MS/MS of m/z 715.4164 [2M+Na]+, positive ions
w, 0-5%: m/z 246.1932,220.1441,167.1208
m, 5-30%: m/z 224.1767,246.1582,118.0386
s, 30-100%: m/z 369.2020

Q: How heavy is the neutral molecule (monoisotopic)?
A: 346.2117
Q: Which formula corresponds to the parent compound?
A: C17H26N6O2
Q: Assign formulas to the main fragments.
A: 369.2020 C17H26N6NaO2+; 246.1582 C12H21N3NaO+; 224.1767 C12H22N3O+; 118.0386 C4H5N3Na+
Q: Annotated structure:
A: CCN1CCN(C2CCN(C(C)C(=O)Nc3ncccn3)CC2)C1=O
Q: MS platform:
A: Bruker timsTOF Pro 2
Q: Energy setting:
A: 60 eV
Q: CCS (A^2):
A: 263.9
